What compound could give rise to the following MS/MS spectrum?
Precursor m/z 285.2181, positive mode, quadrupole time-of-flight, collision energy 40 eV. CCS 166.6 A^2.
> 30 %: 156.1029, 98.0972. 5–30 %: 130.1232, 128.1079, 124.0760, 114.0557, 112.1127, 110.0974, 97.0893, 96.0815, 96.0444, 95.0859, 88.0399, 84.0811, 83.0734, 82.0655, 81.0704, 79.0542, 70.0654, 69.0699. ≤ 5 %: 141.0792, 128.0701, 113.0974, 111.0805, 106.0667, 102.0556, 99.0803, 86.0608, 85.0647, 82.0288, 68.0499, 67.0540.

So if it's [M+H]+, the molecule itself is 285.2181 - 1.0073 = 284.2108 Da.
Filtering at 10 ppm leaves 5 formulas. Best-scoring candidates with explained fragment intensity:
C15H28N2O3 +2.9 ppm, 100%
C13H25FN6 -5.8 ppm, 67%
C8H25FN8O2 +8.4 ppm, 5%
Peak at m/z 156.1029: consistent with C8H14NO2+ from C15H28N2O3, impossible for C13H25FN6.
Assigned: C15H28N2O3; ppm error +2.9; rings + double bonds 3.
How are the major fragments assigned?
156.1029 C8H14NO2+, loss of C7H15NO
114.0557 C5H8NO2+, loss of C10H21NO
112.1127 C7H14N+, loss of C8H15NO3
98.0972 C6H12N+, loss of C9H17NO3
96.0815 C6H10N+, loss of C9H19NO3
88.0399 C3H6NO2+, loss of C12H23NO
70.0654 C4H8N+, loss of C11H21NO3
Candidate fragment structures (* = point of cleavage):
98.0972 *C1CN(*)CCC1C
96.0815 *C1CN(*)CCC1C
With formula C15H28N2O3, the structure that explains the spectrum is COC1CN(C(=O)NCC2CCC(C)(C)O2)CCC1C.
